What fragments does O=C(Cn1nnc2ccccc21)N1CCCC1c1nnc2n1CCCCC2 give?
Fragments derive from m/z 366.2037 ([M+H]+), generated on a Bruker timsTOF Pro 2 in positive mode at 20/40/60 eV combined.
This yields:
77.0394 5% (C6H5+) | 104.0501 11% | 122.0716 5% (C6H8N3+) | 123.0795 5% | 132.0450 15% | 136.0875 10% (C7H10N3+) | 138.1032 20% (C7H12N3+) | 146.0623 8% | 150.1033 9% (C8H12N3+) | 151.1106 21% | 164.1187 6% (C9H14N3+) | 178.0983 5% | 188.1188 4% (C11H14N3+) | 190.1343 9% (C11H16N3+) | 201.1028 22% | 205.1455 16% (C11H17N4+) | 241.1456 13% | 247.1561 33% (C13H19N4O+) | 338.1986 4% | 366.2049 100% (C19H24N7O+)
